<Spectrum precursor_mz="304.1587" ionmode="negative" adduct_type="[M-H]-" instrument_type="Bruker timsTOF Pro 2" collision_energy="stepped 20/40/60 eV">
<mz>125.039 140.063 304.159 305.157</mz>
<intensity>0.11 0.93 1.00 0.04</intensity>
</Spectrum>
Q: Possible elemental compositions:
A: C12H21F2N5O2 (-1.2 ppm), C15H20FN5O (+2.6 ppm), C14H25ClFN3O (-3.4 ppm), C9H22F3N5O3 (-4.9 ppm), C14H24FNO5 (+7.0 ppm); 16 CHNOPSFCl formulas within 10 ppm
Q: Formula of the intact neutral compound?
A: C15H20FN5O
Q: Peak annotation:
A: 140.063 C6H7FN3-
Q: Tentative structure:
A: CCc1ncnc(NCC2CCOC2c2ccnn2C)c1F
